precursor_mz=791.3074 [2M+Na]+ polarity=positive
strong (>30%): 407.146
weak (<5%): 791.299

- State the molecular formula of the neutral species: C18H20F4N4O
- MS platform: Bruker timsTOF Pro 2
- CE: stepped 20/40/60 eV
- Collision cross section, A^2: 279.6
